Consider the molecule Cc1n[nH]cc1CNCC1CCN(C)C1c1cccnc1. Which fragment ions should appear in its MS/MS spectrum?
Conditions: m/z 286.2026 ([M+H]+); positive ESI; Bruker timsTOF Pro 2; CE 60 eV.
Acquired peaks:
#Mass  Int.  Annotation
68.0494  16  C4H6N+
80.0486  33  C5H6N+
84.0806  44  C5H10N+
91.0533  8
93.0593  6
95.0610  100  C5H7N2+
96.0815  7  C6H10N+
106.0657  12  C7H8N+
117.0579  7  C8H7N+
118.0642  12  C8H8N+
120.0798  38  C8H10N+
147.0944  10
Collision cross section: 166.2
